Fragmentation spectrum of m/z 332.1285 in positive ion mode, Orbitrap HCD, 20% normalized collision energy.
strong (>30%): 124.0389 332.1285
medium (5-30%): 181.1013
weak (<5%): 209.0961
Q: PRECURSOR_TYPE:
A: [M+H]+
Q: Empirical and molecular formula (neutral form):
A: C21H17NO3
Q: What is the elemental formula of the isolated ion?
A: C21H18NO3+
Q: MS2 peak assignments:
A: 209.0961 C15H13O+; 181.1013 C14H13+; 124.0389 C6H6NO2+
Q: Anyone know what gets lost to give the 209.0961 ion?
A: C6H5NO2
Q: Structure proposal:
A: Cc1ccc(C(=O)C(OC(=O)c2ccncc2)c2ccccc2)cc1
